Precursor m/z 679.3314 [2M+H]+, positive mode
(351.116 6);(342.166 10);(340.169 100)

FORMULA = C16H25N3O3S
INSTRUMENT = Bruker timsTOF Pro 2
COLLISION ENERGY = 20 eV
CCS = 249.9
